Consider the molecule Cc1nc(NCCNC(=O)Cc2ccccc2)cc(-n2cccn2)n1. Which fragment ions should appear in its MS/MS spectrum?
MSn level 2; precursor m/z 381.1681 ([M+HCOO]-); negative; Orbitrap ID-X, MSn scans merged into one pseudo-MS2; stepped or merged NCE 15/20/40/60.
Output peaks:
x=335.162, h=100
x=217.120, h=50
x=190.109, h=5
x=174.078, h=6
x=161.083, h=20
x=105.033, h=6
x=67.030, h=6
x=44.998, h=27
